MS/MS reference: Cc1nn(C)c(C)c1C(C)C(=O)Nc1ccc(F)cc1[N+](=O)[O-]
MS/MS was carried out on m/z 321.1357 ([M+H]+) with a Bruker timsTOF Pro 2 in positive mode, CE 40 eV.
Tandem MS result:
peak_mz = [137.108, 165.103, 82.065, 123.092, 96.081]
intensity = [100, 13, 7, 3, 2]
label = ["C8H13N2+", "C9H13N2O+", "", "C7H11N2+", ""]
CCS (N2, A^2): 172.4
